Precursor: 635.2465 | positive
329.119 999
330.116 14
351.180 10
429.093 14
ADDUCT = [2M+Na]+
FORMULA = C15H16F2N4O
INSTRUMENT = Bruker timsTOF Pro 2
COLLISION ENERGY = 20/40/60 eV combined
CCS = 235.7
